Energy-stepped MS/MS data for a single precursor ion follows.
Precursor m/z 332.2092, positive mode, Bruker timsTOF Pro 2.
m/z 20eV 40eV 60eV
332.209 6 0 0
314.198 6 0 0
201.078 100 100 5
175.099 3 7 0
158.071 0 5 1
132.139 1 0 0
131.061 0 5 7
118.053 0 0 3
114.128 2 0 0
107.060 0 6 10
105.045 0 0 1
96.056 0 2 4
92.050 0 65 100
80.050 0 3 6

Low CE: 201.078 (C10H9N4O+) most intense. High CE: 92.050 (C6H6N+) most intense.
Question: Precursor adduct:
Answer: [M+H]+
Question: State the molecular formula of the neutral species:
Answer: C17H25N5O2
Question: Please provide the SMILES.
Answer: N(CC(C)(O)C(C)CC)C(=O)Nc1ccnn1Cc1ccccn1
